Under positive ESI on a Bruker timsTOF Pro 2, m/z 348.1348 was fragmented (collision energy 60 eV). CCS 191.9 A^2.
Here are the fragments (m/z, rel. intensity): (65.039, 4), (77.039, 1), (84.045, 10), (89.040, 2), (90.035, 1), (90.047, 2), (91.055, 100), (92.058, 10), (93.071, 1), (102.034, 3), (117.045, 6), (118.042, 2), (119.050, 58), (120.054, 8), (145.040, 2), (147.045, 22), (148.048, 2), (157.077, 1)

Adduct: [M+H]+
Neutral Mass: 347.1270
Precursor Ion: C20H18N3O3+
Fragments: 147.045 C9H7O2+, 119.050 C8H7O+, 91.055 C7H7+
Diagnostic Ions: 91.055 = benzyl/tropylium
Formula: C20H17N3O3
Rdbe: 14
Groups: amide, benzene ring, pyrimidine
Smiles: C(=O)(Nc1cccc(-c2nc(C)cc(=O)[nH]2)c1)c1ccc2c(c1)COC2
